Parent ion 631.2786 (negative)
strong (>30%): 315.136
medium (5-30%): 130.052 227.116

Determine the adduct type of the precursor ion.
[2M-H]-
Uncharged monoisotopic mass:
316.1423
Best-fit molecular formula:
C17H20N2O4
Identify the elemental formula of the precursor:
C34H39N4O8-
Moieties:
carboxylic acid; amide; benzene ring; indole; morpholine
Can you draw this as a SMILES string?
c1(C)cccc2c(CCC(=O)N3CCOC(C(=O)O)C3)c[nH]c12
MS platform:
Bruker timsTOF Pro 2
Collision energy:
stepped 20/40/60 eV
CCS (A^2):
237.8
